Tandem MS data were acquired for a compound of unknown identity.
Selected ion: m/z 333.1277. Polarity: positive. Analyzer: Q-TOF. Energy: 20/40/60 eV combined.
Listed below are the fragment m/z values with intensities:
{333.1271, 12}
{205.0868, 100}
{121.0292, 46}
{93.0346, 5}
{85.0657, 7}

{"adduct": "[M+H]+", "formula": "C17H20N2O3S", "smiles": "Cc1csc(CNC(=O)c2ccc(OCC3CCCO3)cc2)n1"}
